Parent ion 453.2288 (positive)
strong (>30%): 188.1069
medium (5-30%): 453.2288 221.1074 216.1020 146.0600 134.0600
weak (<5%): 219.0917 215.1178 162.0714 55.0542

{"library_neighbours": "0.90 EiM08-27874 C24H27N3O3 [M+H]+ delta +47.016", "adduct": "[M+H]+", "candidate_formulas": "C28H28N4O2 (+0.7 ppm), C20H32F4N4OS (-3.9 ppm), C22H39Cl2FN2S (+4.5 ppm); 76 CHNOPSFCl formulas within 5 ppm", "formula": "C28H28N4O2", "groups": "amide; lactam; benzene ring; imidazole", "smiles": "CC(C)C(C(=O)NC(Cc1ccccc1)c1nc2ccccc2[nH]1)N1Cc2ccccc2C1=O", "instrument": "Orbitrap ID-X", "collision_energy": "NCE 20/30/60 merged"}
